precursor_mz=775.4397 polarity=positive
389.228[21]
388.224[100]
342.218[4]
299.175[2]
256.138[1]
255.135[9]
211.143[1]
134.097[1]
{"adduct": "[2M+H]+", "neutral_mass": "387.2158", "formula": "C21H29N3O4", "fragments": "388.224 C21H30N3O4+; 342.218 C20H28N3O2+", "smiles": "Cc1cccc(N2CC(C(=O)N3CCC(N(C)CC(=O)O)CC3)CC2=O)c1C", "name": "2-({1-[1-(2,3-dimethylphenyl)-5-oxopyrrolidine-3-carbonyl]piperidin-4-yl}(methyl)amino)acetic acid", "instrument": "Bruker timsTOF Pro 2", "collision_energy": "40 eV", "ccs": "277.1"}
